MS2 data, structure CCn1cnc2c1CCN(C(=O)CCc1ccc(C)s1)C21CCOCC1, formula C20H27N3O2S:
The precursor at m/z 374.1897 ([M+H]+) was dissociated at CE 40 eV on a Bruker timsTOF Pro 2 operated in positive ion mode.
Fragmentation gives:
111.0269 = 15 (C6H7S+);
120.0819 = 11 (C8H10N+);
132.0817 = 7 (C9H10N+);
147.0929 = 20 (C9H11N2+);
149.1083 = 3 (C9H13N2+);
159.0927 = 6 (C10H11N2+);
160.1012 = 9;
161.1082 = 8 (C10H13N2+);
162.1153 = 6 (C10H14N2+);
163.1240 = 15 (C10H15N2+);
164.1222 = 3;
175.1240 = 100 (C11H15N2+);
187.1238 = 44 (C12H15N2+);
192.1506 = 18 (C11H18N3+);
204.1505 = 10 (C12H18N3+);
205.1343 = 9 (C12H17N2O+);
222.1604 = 4 (C12H20N3O+);
344.1795 = 99 (C19H26N3OS+);
356.1802 = 18 (C20H26N3OS+);
374.1911 = 17 (C20H28N3O2S+)
